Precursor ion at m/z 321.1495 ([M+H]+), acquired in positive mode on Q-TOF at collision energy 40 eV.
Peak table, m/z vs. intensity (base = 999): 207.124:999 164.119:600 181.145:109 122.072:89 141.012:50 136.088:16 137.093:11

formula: C14H20N6OS
smiles: Cc1csc(NC(=O)NCCCc2nnc3n2CCCC3)n1
